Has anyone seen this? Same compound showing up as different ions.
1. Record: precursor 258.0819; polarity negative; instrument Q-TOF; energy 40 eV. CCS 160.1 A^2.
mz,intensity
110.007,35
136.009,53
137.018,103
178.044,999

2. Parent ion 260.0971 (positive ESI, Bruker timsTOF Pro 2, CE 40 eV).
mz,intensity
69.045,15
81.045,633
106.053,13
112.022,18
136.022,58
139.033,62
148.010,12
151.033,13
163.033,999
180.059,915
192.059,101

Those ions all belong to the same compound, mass 259.0892 from 258.0819 as [M-H]-, 259.0898 from 260.0971 as [M+H]+.
{"formula": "C12H13N5S", "fragments": "from the [M-H]- precursor, 178.044 C8H8N3S-", "smiles": "Cc1nc(NCc2ncc[nH]2)c2c(C)csc2n1"}
